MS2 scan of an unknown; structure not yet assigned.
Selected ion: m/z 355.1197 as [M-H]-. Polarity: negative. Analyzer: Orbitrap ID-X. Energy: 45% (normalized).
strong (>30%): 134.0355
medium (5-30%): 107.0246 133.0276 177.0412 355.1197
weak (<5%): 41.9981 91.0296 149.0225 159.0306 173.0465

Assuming [M-H]-, what neutral mass results? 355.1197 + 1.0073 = 356.1270 Da.
43 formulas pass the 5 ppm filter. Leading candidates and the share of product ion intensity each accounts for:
C11H14F2N10O2 +0.1 ppm, 100%
C13H20N6O4S +0.8 ppm, 100%
C21H16N4O2 -1.0 ppm, 100%
C18H17FN4O3 -4.2 ppm, 100%
Coverage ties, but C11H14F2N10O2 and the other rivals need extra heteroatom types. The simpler C21H16N4O2 is right (-1.0 ppm; RDBE 16).
Peak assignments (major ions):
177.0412 C7H5N4O2-, loss of C14H10
134.0355 C6H4N3O-, loss of C15H11NO
133.0276 C6H3N3O-, loss of C15H12NO
41.9981 CNO-, loss of C20H15N3O; cyanate
Matched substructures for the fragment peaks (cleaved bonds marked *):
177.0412 *N(*)C(=O)c1ccc2[nH]c(=O)[nH]c2n1
134.0355 *c1ccc2[nH]c(=O)[nH]c2n1
133.0276 *c1ccc2[nH]c(=O)[nH]c2n1
Confirmed: O=C(c1ccc2[nH]c(=O)[nH]c2n1)N1Cc2ccccc2-c2ccccc2C1 (C21H16N4O2).
